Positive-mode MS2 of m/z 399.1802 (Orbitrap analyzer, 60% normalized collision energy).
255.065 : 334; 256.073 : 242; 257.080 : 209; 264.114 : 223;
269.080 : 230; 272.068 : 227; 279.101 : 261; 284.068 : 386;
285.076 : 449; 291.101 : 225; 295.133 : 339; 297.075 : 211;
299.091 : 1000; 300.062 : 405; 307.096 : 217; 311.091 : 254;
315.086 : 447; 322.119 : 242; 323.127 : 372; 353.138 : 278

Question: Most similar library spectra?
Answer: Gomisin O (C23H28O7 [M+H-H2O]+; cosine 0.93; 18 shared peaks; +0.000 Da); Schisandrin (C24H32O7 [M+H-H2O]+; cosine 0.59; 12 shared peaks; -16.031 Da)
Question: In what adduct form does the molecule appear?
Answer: [M+H-H2O]+
Question: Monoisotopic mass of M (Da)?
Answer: 416.1835
Question: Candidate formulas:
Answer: C23H28O7 (0.0 ppm), C14H25ClF4N8 (+1.9 ppm), C16H33FN2O5S2 (+4.8 ppm); 66 CHNOPSFCl formulas within 5 ppm
Question: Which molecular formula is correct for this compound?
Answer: C23H28O7
Question: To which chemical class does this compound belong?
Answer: Tannins / Hydrolyzable tannins
Question: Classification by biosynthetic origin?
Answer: Shikimates and Phenylpropanoids > Lignans > Dibenzocyclooctadienes lignans
Question: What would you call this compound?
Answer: Besigomsin
Question: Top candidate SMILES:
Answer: COc1cc2c(c(OC)c1OC)-c1c(cc3c(c1OC)OCO3)CC(C)C(C)(O)C2
Question: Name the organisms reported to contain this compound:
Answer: Schisandra chinensis, Kadsura interior, Kadsura heteroclita, Schisandra sphenanthera and 2 more
